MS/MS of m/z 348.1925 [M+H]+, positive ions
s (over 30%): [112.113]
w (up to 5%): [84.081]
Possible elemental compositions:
C15H26FN3O5 (-1.2 ppm), C10H27ClFN7O3 (+1.2 ppm), C18H25N3O4 (+2.1 ppm), C18H28ClF2NO (+7.1 ppm); 35 CHNOPSFCl formulas within 10 ppm
Best-fit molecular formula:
C18H25N3O4
Main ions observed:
112.113 C7H14N+
Identify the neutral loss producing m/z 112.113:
C11H12N2O4
Write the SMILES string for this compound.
CC(C(=O)O)C(=O)Nc1cccc(NC(=O)CN2CCCCCC2)c1
Instrument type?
Bruker timsTOF Pro 2
Which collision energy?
60 eV
Collision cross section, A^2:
187.0
